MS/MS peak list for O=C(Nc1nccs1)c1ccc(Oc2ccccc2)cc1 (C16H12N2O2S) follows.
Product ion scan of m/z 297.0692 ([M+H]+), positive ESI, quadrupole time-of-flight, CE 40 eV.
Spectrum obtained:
115.0547=109
141.0705=570 "C11H9+"
169.0653=66 "C12H9O+"
197.0605=999 "C13H9O2+"
